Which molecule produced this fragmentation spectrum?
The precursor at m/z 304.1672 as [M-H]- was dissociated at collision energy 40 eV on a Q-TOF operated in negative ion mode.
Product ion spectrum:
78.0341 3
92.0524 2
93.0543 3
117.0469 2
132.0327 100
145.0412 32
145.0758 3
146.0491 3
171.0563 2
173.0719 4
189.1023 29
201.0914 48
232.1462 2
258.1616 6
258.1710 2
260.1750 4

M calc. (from [M-H]-): 304.1672 + 1.0073 = 305.1745 Da
Even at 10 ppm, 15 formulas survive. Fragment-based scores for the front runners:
C16H23N3O3 +1.8 ppm, 99%
C10H24N7O2P +5.1 ppm, 82%
C9H20FN9O2 +6.8 ppm, 86%
Formula C16H23N3O3 matches the most product ion signal (+1.8 ppm, 7 rings plus double bonds).
Given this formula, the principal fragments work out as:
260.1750 C15H22N3O-, loss of carbon dioxide (CO2)
258.1616 C15H20N3O-, loss of formic acid (or H2O + CO) (CH2O2)
189.1023 C11H13N2O-, loss of C5H9NO2
173.0719 C10H9N2O-, loss of C6H13NO2
145.0412 C8H5N2O-, loss of C8H17NO2
132.0327 C7H4N2O-, loss of C9H18NO2
Fragments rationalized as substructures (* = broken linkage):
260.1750 *C(CC(C)C)NC(=O)c1cccnc1N1CCCC1
258.1616 *C(CC(C)C)NC(=O)c1cccnc1N1CCCC1
189.1023 *c1ncccc1C(=O)NC(*)CC(C)C
173.0719 *C(=O)c1cccnc1N1CCCC1
We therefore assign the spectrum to CC(C)CC(NC(=O)c1cccnc1N1CCCC1)C(=O)O, a compound of formula C16H23N3O3.
